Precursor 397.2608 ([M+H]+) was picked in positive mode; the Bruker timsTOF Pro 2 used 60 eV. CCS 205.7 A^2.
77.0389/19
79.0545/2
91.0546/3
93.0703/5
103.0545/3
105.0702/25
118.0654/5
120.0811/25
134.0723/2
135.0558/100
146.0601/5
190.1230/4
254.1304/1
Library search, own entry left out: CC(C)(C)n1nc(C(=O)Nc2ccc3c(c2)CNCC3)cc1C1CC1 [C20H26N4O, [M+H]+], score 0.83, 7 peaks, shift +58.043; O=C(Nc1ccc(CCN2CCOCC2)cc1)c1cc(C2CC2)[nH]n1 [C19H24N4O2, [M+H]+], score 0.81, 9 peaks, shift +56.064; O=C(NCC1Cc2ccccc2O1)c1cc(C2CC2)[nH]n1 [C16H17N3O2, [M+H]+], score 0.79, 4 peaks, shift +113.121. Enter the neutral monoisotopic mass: 396.2525. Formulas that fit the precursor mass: C23H32N4O2 (+2.5 ppm), C19H37FO7 (+3.0 ppm), C20H36ClF3N2 (+4.1 ppm), C20H36N4O2S (-6.0 ppm), C18H30F2N8 (-6.6 ppm); 44 CHNOPSFCl formulas within 10 ppm. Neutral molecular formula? C23H32N4O2. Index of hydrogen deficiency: 10. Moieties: amide, alcohol, tertiary amine, benzene ring, pyrrolidine, pyrazole. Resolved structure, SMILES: C(NC(=O)c1cc(C2CC2)n(C(C)(C)C)n1)c1ccccc1CN1CCC(O)C1.
